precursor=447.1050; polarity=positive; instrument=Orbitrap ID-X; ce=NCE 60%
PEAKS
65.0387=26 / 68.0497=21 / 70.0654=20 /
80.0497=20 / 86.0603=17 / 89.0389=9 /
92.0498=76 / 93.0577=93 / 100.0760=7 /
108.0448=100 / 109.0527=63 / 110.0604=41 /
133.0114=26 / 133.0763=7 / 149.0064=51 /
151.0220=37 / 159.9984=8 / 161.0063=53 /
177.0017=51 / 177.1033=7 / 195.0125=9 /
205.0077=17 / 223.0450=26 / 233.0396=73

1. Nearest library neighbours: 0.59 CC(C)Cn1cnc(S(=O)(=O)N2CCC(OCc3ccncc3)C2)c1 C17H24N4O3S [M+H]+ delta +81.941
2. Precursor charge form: [M+H]+
3. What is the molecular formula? C21H22N2O5S2
4. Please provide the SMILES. s1c(C(=O)OCC)cc2cc(S(=O)(=O)N3CCC(OCc4ccncc4)C3)ccc12
